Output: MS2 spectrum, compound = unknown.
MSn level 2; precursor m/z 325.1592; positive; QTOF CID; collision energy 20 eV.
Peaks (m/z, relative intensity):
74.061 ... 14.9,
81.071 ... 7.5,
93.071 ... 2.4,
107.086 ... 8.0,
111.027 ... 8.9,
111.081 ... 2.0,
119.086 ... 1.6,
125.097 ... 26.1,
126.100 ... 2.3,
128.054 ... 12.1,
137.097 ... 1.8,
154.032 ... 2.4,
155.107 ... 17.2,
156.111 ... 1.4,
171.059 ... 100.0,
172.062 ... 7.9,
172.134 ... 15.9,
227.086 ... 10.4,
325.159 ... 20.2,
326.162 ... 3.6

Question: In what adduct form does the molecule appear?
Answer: [M+H]+
Question: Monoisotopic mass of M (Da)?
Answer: 324.1508
Question: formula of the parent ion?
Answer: C16H25N2O3S+
Question: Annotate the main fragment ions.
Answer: 172.134 C9H18NO2+, 171.059 C7H11N2OS+, 155.107 C9H15O2+, 125.097 C8H13O+, 74.061 C3H8NO+
Question: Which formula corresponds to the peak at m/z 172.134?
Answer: C9H18NO2+
Question: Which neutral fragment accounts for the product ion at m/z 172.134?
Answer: C7H7NOS
Question: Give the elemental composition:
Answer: C16H24N2O3S
Question: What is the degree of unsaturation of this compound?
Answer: 6
Question: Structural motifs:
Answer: urea; thiophene
Question: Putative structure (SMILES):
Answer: O=C(NCCc1ccsc1)NC1CCOC2(CCOCC2)C1
